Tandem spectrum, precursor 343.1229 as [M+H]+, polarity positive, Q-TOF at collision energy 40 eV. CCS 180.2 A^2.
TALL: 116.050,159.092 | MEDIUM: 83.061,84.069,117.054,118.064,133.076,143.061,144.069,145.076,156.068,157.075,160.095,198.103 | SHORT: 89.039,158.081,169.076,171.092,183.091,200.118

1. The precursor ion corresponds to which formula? C17H19N4O2S+
2. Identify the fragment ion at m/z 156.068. C10H8N2+
3. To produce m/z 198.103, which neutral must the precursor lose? C5H7NO2S
4. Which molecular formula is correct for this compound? C17H18N4O2S
5. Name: 2-{[4-(pyridine-3-sulfonyl)piperazin-1-yl]methyl}benzonitrile
6. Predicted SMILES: N#Cc1ccccc1CN1CCN(S(=O)(=O)c2cccnc2)CC1
